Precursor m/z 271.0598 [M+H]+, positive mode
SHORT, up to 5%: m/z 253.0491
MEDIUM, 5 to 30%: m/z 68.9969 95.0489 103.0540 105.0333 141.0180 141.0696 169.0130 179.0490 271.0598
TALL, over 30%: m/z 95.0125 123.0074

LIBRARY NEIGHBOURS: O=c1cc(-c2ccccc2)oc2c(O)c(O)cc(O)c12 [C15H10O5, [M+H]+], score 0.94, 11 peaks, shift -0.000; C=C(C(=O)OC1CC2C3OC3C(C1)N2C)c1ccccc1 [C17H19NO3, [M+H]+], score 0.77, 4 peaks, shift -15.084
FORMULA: C15H10O5
NP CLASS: Shikimates and Phenylpropanoids; Flavonoids
GROUPS: phenol; benzene ring
SMILES: O=c1cc(-c2ccccc2)oc2cc(O)c(O)c(O)c12
NAME: baicalein
MAIN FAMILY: Lamiaceae
INSTRUMENT: Orbitrap ID-X
COLLISION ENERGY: 60% (normalized)
